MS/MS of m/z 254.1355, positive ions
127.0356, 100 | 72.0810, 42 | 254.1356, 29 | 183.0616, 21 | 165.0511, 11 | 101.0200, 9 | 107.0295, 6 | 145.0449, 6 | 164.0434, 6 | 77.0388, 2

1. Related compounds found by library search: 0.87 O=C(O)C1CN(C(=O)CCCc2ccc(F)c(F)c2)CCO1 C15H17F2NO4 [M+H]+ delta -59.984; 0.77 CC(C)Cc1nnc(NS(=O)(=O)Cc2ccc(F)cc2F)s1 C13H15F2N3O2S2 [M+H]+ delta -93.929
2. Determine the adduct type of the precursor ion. [M+H-H2O]+
3. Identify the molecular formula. C14H19F2NO2
4. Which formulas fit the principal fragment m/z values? 183.0616 C10H9F2O+; 127.0356 C7H5F2+; 72.0810 C4H10N+
5. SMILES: CC(C)(O)CNC(=O)CCCc1ccc(F)c(F)c1
6. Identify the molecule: 4-(3,4-difluorophenyl)-N-(2-hydroxy-2-methylpropyl)butanamide
7. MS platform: Bruker timsTOF Pro 2
8. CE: 20/40/60 eV combined
9. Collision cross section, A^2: 151.6
